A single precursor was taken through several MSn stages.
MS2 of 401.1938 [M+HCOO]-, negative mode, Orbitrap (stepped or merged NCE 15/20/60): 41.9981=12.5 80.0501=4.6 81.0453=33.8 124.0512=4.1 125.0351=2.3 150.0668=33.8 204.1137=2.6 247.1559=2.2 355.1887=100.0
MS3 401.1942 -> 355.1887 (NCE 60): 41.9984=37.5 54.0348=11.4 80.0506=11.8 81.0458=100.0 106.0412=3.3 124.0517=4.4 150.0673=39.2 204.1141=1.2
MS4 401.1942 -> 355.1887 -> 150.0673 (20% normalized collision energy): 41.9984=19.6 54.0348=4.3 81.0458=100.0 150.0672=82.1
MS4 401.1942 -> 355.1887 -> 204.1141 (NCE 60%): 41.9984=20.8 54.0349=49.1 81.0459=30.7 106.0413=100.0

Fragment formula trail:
C19H25N6O4- -(CH2O2)-> C18H23N6O2- -(C11H15N3O)-> C7H8N3O-
C19H25N6O4- -(CH2O2)-> C18H23N6O2- -(C7H9N3O)-> C11H14N3O-
Formula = C18H24N6O2
Smiles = Cc1cn[nH]c1C(=O)N1CCN(C(=O)c2[nH]ncc2C)C2CCCCC21
